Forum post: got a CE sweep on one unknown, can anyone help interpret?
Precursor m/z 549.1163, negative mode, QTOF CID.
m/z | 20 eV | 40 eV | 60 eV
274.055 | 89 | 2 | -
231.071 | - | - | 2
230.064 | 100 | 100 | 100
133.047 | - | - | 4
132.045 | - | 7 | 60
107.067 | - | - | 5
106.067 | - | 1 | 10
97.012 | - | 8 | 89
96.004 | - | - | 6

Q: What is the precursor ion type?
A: [2M-H]-
Q: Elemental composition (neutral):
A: C14H13NO3S
Q: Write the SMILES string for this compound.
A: Cc1ccc(C(=O)Nc2cccc(CC(=O)O)c2)s1
Q: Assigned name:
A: 2-[3-(5-methylthiophene-2-amido)phenyl]acetic acid
